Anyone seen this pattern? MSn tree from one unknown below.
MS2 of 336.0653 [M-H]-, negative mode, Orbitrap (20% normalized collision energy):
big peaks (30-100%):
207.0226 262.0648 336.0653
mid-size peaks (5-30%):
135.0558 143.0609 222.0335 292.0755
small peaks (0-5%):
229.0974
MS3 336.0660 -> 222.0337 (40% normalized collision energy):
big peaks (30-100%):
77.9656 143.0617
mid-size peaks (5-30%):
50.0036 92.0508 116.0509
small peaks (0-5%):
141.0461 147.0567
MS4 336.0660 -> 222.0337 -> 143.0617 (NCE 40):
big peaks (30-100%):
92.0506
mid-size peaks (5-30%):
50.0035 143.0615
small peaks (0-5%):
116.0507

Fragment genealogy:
C14H14N3O5S- -(C5H6O3)-> C9H8N3O2S- -(HNO2S)-> C9H7N2-
Q: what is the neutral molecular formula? C14H15N3O5S. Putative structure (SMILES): O=C(O)C1(NS(=O)(=O)c2cnn(-c3ccccc3)c2)CCOC1.
